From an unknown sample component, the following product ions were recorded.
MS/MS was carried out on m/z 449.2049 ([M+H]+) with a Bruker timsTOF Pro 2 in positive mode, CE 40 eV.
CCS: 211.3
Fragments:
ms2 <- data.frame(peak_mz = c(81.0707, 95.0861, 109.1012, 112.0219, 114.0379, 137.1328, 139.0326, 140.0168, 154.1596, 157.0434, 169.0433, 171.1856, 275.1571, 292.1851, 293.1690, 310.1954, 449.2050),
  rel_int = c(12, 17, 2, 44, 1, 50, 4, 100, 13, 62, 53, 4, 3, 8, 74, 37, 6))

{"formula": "C22H32N4O2S2", "smiles": "Cc1nc(CC(=O)NCC2(C)CC(NC(=O)Cc3csc(C)n3)CC(C)(C)C2)cs1"}
